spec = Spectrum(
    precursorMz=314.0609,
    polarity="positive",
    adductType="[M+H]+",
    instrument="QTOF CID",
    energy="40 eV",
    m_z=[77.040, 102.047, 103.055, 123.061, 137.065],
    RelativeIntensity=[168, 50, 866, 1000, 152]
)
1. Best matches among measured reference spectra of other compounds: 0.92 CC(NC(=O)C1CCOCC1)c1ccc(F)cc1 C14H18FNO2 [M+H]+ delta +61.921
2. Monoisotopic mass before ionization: 313.0533
3. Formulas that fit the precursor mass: C12H12FN3O4S (+1.2 ppm), C7H13ClFN7O2S (+3.9 ppm), C14H10F3NO4 (-8.2 ppm), C12H9F2N3O5 (+8.3 ppm); 67 CHNOPSFCl formulas within 10 ppm
4. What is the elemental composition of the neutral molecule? C12H12FN3O4S
5. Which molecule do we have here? 5-{[2-(2-fluorophenyl)ethyl]sulfamoyl}-1H-pyrazole-4-carboxylic acid
6. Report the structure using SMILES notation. O=C(O)c1cn[nH]c1S(=O)(=O)NCCc1ccccc1F
